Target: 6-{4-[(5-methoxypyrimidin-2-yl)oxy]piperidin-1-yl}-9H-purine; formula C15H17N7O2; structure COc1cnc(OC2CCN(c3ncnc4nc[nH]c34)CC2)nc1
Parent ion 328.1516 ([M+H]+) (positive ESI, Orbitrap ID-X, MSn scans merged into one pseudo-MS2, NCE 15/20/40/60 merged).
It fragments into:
strong (>30%): 148.0617 [C6H6N5+] 202.1087 [C10H12N5+] 119.0352 [C5H3N4+]
medium (5-30%): 174.0775 [C8H8N5+] 92.0243 328.1516 [C15H18N7O2+] 121.0508 [C5H5N4+] 67.0290 [C3H3N2+]
